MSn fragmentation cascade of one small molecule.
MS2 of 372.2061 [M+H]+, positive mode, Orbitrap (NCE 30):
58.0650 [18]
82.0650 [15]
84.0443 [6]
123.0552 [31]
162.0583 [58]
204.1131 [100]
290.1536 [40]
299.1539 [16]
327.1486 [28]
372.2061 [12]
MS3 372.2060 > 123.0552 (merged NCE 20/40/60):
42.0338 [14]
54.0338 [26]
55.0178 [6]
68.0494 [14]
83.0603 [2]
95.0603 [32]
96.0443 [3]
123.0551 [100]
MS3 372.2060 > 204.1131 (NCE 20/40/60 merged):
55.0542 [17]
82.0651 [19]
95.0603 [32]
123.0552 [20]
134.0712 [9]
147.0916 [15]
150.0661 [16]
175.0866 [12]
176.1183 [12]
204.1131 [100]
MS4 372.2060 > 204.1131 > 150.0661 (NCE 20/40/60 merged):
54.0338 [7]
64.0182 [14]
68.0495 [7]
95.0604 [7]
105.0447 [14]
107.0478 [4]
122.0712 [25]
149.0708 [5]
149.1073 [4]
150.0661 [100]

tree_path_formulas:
C16H30N5O3S+ -(C10H23N3O2S)-> C6H7N2O+
C16H30N5O3S+ -(C5H16N2O2S)-> C11H14N3O+ -(C4H6)-> C7H8N3O+
Which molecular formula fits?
C16H29N5O3S
Any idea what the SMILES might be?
CCN(C1CCN(C(=O)C(c2cncn2C)N(C)C)CC1)S(C)(=O)=O
